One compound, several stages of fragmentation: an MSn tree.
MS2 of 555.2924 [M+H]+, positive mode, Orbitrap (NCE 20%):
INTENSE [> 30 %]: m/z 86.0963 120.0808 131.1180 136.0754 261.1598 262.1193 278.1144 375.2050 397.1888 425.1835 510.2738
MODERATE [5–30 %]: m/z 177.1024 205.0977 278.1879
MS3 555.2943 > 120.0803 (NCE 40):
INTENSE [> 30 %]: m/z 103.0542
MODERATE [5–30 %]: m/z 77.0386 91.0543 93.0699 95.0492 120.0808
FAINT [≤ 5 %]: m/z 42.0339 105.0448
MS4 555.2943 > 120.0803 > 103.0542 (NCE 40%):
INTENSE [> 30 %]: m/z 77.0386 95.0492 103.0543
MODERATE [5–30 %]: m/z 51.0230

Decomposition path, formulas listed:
C28H39N6O6+ -(C20H29N5O6)-> C8H10N+ -(H3N)-> C8H7+
{"formula": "C28H38N6O6", "name": "Leu-Enkephalin amide", "smiles": "CC(C)CC(NC(=O)C(Cc1ccccc1)NC(=O)CNC(=O)CNC(=O)C(N)Cc1ccc(O)cc1)C(N)=O"}
